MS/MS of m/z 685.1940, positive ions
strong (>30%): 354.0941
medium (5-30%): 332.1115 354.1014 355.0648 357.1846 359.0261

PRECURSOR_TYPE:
[2M+Na]+
Neutral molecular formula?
C15H16F3NO4
Which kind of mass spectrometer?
Bruker timsTOF Pro 2
Collision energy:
20/40 eV combined
Collision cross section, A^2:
233.5
